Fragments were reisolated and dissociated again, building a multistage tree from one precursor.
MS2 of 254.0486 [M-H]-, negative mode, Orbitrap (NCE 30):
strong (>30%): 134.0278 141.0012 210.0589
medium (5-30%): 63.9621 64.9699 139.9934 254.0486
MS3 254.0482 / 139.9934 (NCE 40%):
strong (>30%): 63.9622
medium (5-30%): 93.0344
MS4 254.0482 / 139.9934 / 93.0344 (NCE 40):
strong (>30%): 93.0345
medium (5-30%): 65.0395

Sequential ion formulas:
C11H12NO4S-, minus C5H8NO2 gives C6H4O2S-
Question: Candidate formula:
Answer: C11H13NO4S
Question: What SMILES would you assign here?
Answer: O=C(O)c1ccc(S(=O)(=O)N2CCCC2)cc1
